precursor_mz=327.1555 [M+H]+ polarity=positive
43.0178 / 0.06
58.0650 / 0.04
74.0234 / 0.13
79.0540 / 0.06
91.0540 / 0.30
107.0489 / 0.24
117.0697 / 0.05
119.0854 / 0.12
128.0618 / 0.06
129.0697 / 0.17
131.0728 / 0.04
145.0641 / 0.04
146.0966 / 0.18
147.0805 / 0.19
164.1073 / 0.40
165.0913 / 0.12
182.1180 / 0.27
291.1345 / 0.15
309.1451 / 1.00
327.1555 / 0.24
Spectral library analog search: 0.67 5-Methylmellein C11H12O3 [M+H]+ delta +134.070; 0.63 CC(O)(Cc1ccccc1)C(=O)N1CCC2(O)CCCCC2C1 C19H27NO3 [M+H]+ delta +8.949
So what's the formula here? C15H22N2O6
Annotated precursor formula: C15H23N2O6+
Formula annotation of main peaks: 309.1451 C15H21N2O5+; 182.1180 C10H16NO2+; 164.1073 C10H14NO+; 107.0489 C7H7O+; 91.0540 C7H7+
Instrument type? Orbitrap ID-X
Collision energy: merged NCE 15/20/60
